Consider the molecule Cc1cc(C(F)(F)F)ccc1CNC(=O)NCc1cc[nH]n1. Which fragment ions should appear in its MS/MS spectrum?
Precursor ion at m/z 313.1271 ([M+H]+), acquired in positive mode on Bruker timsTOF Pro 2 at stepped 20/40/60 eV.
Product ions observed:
Abundant, 30-100% at m/z 81.045 [C4H5N2+] 98.072 [C4H8N3+] 173.058 [C9H8F3+].
Less abundant, 5-30% at m/z 133.045 [C9H6F+].
Low abundance, 0-5% at m/z 153.051 [C9H7F2+] 190.085 [C9H11F3N+].
Ion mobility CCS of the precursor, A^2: 242.7
